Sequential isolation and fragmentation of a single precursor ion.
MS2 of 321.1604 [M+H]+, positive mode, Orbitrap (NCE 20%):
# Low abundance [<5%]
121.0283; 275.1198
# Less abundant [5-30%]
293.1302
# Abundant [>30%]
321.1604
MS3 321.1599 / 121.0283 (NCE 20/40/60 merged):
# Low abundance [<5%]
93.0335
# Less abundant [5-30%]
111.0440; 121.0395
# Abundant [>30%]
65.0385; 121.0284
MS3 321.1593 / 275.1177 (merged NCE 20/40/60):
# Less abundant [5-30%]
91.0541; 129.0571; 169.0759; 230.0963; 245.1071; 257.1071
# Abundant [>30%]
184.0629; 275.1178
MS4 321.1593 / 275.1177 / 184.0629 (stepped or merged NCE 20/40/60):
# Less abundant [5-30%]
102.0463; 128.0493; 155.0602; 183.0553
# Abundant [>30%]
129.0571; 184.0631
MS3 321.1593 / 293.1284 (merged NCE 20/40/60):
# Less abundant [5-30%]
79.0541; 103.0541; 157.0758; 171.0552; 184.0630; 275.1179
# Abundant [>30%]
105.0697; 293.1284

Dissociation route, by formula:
C20H21N2O2+, minus C13H16N2 gives C7H5O2+
C20H21N2O2+, minus C2H6O gives C18H15N2O+
C20H21N2O2+, minus C2H4 gives C18H17N2O2+
Formula	C20H20N2O2
Smiles	CC(C)COc1ccc(C(=O)Nc2cccc3ncccc23)cc1
